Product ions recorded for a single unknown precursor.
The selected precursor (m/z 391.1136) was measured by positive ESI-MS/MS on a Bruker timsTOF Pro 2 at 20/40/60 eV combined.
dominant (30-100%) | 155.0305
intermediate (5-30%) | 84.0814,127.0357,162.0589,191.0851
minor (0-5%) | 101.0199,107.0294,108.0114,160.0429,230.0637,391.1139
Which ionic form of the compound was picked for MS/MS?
[M+H]+
Formula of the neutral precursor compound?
C16H20F2N2O5S
Substructures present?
carboxylic acid, amide, sulfonamide, benzene ring, piperidine, aryl fluoride
Structural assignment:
Cc1cc(C(=O)N(CC(=O)O)C2CCN(S(C)(=O)=O)CC2)c(F)cc1F
